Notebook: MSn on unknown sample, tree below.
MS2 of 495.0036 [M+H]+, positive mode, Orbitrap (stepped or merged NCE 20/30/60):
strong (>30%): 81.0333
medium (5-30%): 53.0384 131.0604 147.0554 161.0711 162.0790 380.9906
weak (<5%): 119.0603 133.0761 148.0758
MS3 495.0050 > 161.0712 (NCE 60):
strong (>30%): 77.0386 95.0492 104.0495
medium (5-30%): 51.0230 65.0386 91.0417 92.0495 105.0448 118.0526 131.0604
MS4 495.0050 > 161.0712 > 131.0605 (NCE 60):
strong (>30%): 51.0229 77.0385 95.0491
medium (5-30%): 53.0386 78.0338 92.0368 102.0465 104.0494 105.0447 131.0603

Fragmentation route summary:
C20H20BrN2O4S2+ -(C11H11BrO3S2)-> C9H9N2O+ -(CH2O)-> C8H7N2+
What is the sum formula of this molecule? C20H19BrN2O4S2. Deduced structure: COc1ccc(C=NNS(=O)(=O)c2ccc(Br)cc2)cc1CSCc1ccco1.
